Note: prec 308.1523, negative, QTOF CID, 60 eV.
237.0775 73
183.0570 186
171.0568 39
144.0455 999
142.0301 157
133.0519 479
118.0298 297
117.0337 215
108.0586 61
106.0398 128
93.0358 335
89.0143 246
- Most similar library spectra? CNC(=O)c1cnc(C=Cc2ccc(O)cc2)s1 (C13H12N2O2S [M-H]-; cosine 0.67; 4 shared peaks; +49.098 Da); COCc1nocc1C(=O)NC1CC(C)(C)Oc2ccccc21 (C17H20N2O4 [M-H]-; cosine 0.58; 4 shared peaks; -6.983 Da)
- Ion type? [M-H]-
- Which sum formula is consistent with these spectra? C17H19N5O
- Contained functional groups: benzene ring
- Putative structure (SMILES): CCOc1ccc(C2CC2Nc2ccc3nnc(C)n3n2)cc1
- Give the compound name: N-[(1R,2S)-2-(4-ethoxyphenyl)cyclopropyl]-3-methyl-[1,2,4]triazolo[4,3-b]pyridazin-6-amine
